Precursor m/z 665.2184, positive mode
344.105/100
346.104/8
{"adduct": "[2M+Na]+", "formula": "C15H19N3O3S", "precursor_ion": "C30H38N6NaO6S2+", "instrument": "Bruker timsTOF Pro 2", "collision_energy": "stepped 20/40/60 eV", "ccs": "268.6"}
